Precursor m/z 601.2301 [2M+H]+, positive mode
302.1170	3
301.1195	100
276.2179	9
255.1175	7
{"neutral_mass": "300.1110", "formula": "C16H16N2O4", "precursor_ion": "C32H33N4O8+", "fragments": "301.1195 C16H17N2O4+", "instrument": "Bruker timsTOF Pro 2", "collision_energy": "20 eV", "ccs": "240.8"}
